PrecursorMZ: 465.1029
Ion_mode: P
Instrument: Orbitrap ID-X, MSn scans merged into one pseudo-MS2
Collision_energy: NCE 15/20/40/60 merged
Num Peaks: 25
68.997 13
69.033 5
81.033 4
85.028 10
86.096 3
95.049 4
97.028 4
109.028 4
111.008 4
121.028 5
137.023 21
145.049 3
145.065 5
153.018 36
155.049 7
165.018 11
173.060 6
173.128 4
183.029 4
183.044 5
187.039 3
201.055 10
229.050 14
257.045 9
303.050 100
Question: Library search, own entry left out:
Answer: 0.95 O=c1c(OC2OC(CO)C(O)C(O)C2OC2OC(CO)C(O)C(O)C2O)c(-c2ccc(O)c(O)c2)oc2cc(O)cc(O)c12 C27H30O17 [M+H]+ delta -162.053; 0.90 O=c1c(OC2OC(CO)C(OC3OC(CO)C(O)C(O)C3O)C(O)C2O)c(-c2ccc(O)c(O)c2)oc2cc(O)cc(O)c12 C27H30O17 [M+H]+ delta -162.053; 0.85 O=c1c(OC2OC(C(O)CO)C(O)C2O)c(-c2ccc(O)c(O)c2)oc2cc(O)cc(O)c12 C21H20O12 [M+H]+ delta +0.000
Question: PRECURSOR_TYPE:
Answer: [M+H]+
Question: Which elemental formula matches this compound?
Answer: C21H20O12
Question: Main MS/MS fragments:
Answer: 303.050 C15H11O7+, 257.045 C14H9O5+, 165.018 C8H5O4+, 153.018 C7H5O4+, 111.008 C5H3O3+, 85.028 C4H5O2+, 69.033 C4H5O+, 68.997 C3HO2+
